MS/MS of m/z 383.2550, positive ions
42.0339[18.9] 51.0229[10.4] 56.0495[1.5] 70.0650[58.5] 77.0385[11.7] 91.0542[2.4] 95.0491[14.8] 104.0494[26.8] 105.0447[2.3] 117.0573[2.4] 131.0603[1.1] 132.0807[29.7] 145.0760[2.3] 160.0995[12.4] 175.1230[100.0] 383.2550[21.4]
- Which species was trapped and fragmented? [M+H]+
- Which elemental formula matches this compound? C21H30N6O
- What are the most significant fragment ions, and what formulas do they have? 175.1230 C11H15N2+; 160.0995 C10H12N2+; 132.0807 C9H10N+; 104.0494 C7H6N+; 95.0491 C6H7O+; 77.0385 C6H5+; 70.0650 C4H8N+; 42.0339 C2H4N+
- Give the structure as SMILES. Cn1nccc1C1CN(C(=O)CCN2CCN(c3ccccc3)CC2)CC1N
- MS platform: Orbitrap ID-X, MSn scans merged into one pseudo-MS2
- Energy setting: stepped or merged NCE 20/30/40/60
